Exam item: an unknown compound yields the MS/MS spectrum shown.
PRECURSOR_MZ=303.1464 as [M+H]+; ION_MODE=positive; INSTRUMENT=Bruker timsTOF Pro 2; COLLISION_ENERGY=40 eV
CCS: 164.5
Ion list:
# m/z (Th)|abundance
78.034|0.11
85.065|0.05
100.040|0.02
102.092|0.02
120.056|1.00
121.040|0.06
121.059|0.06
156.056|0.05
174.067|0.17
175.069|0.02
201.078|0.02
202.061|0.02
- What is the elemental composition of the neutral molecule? C15H18N4O3
- Functional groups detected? amide, pyridine
- Predicted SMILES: O=C(CCc1nc(-c2ccccn2)no1)NCC1CCCO1
